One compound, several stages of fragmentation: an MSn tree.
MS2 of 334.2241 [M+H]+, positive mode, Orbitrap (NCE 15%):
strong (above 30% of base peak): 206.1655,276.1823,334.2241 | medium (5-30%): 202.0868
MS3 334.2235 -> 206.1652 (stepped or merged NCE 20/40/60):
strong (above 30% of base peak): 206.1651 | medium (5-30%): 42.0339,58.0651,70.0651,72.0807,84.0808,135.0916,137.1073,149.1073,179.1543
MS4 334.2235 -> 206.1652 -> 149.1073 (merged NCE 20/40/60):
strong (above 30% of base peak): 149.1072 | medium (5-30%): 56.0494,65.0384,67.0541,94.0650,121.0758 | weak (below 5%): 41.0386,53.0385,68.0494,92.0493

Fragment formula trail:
C17H28N5O2+ -(C5H8N2O2)-> C12H20N3+ -(C3H7N)-> C9H13N2+
Molecular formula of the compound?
C17H27N5O2
Connectivity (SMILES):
COC(C)c1noc(CN2CCCN(C3CCC(C#N)C3)CC2)n1
